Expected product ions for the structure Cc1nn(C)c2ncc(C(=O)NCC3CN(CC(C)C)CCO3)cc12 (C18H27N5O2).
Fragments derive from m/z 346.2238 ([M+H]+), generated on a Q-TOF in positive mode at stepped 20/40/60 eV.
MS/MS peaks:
#mz I(rel) Ion
78.034 2 C5H4N+
92.050 2 C6H6N+
105.045 4 C6H5N2+
119.061 6 C7H7N2+
146.072 28 C8H8N3+
156.139 5 C9H18NO+
174.067 100 C9H8N3O+
346.224 56 C18H28N5O2+
Ion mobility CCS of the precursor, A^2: 195.4
